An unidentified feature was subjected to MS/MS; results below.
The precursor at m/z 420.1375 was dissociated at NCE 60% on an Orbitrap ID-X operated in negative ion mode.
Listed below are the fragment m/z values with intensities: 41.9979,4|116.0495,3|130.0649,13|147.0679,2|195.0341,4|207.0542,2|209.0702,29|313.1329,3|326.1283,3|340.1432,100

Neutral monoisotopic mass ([M-H]-): 420.1375 + 1.0073 = 421.1448 Da
Candidates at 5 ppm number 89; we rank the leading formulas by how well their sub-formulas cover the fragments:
C20H21F2N3O5 -0.4 ppm, 100%
C17H24N7O2PS -0.5 ppm, 100%
C23H23N3O3S -2.9 ppm, 100%
Peak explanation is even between C23H23N3O3S and C20H21F2N3O5. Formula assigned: C23H23N3O3S (-2.9 ppm, RDBE 14).
Reading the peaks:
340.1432 C22H18N3O-, loss of CH4O2S
313.1329 C21H17N2O-, loss of C2H5NO2S
209.0702 C13H9N2O-, loss of C10H13NO2S
130.0649 C9H8N-, loss of C14H14N2O3S
41.9979 CNO-, loss of C22H22N2O2S; cyanate
Result: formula C23H23N3O3S, SMILES CS(=O)(=O)N1CCCc2cc(C(=O)Nc3ccc(Cc4ccncc4)cc3)ccc21
